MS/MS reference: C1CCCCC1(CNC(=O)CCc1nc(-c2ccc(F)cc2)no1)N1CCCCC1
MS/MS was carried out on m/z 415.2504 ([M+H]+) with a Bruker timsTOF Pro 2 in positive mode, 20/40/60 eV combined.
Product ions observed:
(86.0970 31); (95.0860 16); (100.0400 14); (191.0620 10); (219.0574 6)
(236.0837 6); (330.1624 21); (415.2510 100)
